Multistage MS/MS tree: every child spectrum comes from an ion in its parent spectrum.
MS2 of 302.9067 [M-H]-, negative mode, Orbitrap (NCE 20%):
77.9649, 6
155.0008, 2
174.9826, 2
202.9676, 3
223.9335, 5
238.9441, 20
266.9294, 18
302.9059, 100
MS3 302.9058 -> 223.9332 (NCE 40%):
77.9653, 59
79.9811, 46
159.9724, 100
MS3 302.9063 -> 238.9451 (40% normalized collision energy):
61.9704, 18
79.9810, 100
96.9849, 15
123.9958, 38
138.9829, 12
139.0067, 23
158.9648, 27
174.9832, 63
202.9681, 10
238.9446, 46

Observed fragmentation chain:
C6H5Cl2N2O4S2- -(HNO2S)-> C6H4Cl2NO2S-
{"formula": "C6H6Cl2N2O4S2", "smiles": "NS(=O)(=O)c1cc(Cl)c(Cl)c(S(N)(=O)=O)c1", "name": "dichlorphenamide"}
